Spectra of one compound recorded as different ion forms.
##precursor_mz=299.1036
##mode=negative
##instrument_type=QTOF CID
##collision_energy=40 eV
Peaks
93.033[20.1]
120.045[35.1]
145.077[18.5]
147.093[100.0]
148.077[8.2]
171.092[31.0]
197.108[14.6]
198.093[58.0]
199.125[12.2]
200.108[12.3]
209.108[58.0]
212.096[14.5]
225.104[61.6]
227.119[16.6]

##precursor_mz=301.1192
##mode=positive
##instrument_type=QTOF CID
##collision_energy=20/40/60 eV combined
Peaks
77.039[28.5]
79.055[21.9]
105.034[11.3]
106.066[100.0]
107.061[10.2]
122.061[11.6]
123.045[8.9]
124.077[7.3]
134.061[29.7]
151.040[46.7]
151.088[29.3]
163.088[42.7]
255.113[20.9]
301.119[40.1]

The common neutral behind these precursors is 300.1109 from 299.1036 as [M-H]-, 300.1119 from 301.1192 as [M+H]+.
formula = C16H16N2O4
fragments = from the [M+H]+ precursor, 163.088 C9H11N2O+, 151.088 C8H11N2O+, 151.040 C8H7O3+, 134.061 C8H8NO+, 106.066 C7H8N+
name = 5-(4,5-dimethylpyridine-2-carbonyl)-4H,5H,6H,7H-furo[3,2-c]pyridine-4-carboxylic acid
smiles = Cc1cnc(C(=O)N2CCc3occc3C2C(=O)O)cc1C
